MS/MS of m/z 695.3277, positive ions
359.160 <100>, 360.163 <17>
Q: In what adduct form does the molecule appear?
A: [2M+Na]+
Q: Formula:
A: C18H20N6O
Q: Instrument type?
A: Bruker timsTOF Pro 2
Q: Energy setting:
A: 20 eV
Q: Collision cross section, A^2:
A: 259.7
